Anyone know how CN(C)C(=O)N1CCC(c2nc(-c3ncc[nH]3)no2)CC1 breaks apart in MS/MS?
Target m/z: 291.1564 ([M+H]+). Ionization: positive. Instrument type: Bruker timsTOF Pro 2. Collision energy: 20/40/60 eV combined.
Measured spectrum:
peak_mz = 72.0455,94.0406,107.0360,109.0518,110.0357,110.0605,121.0521,135.0312,138.0561,164.0584,175.0992,218.1047,234.1358,246.0996,291.1567
I = 11,5,6,14,4,9,7,4,41,6,5,15,3,100,59
label = C3H6NO+,-,C4H3N4+,C4H5N4+,-,C6H8NO+,C5H5N4+,C5H3N4O+,-,-,C9H11N4+,C10H12N5O+,-,C11H12N5O2+,C13H19N6O2+
